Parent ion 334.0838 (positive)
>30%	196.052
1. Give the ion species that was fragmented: [M+H]+
2. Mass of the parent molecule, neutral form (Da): 333.0768
3. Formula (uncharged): C17H16ClNO4
4. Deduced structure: O=C(Cc1ccc(Cl)cc1)NCCOc1ccc2c(c1)OCO2
5. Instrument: Orbitrap ID-X
6. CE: NCE 20
